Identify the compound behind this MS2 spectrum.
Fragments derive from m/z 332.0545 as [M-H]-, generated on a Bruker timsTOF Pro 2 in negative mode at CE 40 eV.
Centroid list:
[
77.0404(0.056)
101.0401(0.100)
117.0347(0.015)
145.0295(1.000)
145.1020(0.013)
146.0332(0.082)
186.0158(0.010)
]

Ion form [M-H]-; neutral M computed as 332.0545 + 1.0073 = 333.0618.
How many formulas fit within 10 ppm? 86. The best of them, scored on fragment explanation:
C12H16FN3O3S2 +0.2 ppm, 100%
C17H10F3NO3 +1.5 ppm, 99%
C11H15N3O7S -3.9 ppm, 100%
Although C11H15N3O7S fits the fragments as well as C17H10F3NO3 does, the formula is C17H10F3NO3 (+1.5 ppm, RDBE 12).
Fragment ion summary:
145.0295 C9H5O2-, loss of C8H4F3NO
101.0401 C8H5-, loss of C9H4F3NO3
Substructure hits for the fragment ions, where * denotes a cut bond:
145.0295 *c1cc(=O)c2ccccc2o1
Assigned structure O=C(Nc1cccc(C(F)(F)F)c1)c1cc(=O)c2ccccc2o1; molecular formula C17H10F3NO3.
